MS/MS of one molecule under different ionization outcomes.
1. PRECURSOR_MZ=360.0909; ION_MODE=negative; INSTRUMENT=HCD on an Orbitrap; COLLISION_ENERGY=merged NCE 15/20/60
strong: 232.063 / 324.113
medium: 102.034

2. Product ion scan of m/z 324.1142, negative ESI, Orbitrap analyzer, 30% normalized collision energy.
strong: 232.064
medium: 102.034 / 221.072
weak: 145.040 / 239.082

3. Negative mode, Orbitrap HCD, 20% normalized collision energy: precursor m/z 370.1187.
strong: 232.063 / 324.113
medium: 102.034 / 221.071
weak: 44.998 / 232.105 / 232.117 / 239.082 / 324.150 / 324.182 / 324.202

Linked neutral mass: 325.1215 from 360.0909 as [M+Cl]-, 325.1215 from 324.1142 as [M-H]-, 325.1205 from 370.1187 as [M+HCOO]-
1. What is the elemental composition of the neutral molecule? C21H15N3O
2. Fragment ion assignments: from the [M-H]- precursor, 232.064 C15H8N2O-, 221.072 C14H9N2O-, 102.034 C7H4N-
3. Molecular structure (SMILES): c1cccc(NC(=O)c2ccccc2N=Cc2ccc(C#N)cc2)c1
